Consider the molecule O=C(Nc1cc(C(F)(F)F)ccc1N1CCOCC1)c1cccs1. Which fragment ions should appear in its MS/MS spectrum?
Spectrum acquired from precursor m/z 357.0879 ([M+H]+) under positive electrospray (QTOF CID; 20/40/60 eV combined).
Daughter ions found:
82.9949 4
110.9902 100
112.9873 5
357.0884 35
CCS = 176.7
